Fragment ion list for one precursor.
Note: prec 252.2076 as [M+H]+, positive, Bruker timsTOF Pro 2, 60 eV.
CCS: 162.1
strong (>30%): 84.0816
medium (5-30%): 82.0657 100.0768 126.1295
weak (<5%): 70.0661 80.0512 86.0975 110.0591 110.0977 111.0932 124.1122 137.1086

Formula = C14H25N3O
Smiles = CCC(CC#N)NC(=O)C1CCCN(C(C)C)C1
